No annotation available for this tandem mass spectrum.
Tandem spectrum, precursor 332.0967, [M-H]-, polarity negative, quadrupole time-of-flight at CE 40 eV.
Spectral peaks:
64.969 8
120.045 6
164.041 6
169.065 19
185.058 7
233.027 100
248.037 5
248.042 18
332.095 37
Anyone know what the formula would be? C17H19NO4S. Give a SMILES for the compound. O=S(=O)(NCC1CCCO1)c1ccc(Oc2ccccc2)cc1. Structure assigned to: N-[(oxolan-2-yl)methyl]-4-phenoxybenzene-1-sulfonamide.
